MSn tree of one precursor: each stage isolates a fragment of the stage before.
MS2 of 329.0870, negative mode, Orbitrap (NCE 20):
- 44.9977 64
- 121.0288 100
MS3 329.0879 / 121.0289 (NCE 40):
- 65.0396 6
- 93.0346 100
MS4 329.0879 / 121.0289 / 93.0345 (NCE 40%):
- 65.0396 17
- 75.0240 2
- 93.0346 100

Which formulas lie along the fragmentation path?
C14H17O9-, minus C7H12O7 gives C7H5O2-, minus CO gives C6H5O-
adduct	[M+HCOO]-
formula	C13H16O7
class	Organooxygen compounds
smiles	O=Cc1ccccc1OC1OC(CO)C(O)C(O)C1O
name	Helicin
